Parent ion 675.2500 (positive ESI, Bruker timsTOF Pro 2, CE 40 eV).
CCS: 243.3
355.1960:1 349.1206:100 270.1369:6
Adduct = [2M+Na]+
Formula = C15H22N2O4S
